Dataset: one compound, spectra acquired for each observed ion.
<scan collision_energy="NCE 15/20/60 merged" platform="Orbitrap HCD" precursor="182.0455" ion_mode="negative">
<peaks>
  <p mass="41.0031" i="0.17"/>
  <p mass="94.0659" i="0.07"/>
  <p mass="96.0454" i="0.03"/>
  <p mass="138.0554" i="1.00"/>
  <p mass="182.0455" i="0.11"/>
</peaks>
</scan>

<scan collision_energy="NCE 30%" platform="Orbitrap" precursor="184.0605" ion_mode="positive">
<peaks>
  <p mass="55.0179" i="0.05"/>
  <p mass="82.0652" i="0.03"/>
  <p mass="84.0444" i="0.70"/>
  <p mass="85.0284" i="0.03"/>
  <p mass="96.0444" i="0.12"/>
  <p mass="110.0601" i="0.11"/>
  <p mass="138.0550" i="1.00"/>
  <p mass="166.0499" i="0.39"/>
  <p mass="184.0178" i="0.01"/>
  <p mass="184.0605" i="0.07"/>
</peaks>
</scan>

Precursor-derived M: 183.0528 from 182.0455 as [M-H]-, 183.0532 from 184.0605 as [M+H]+.
State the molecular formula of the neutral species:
C8H9NO4
Annotated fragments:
from the [M-H]- precursor, 138.0554 C7H8NO2-, 96.0454 C5H6NO-, 94.0659 C6H8N-, 41.0031 C2HO-
Structure, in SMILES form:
Cc1cc(O)cc(=O)n1CC(=O)O
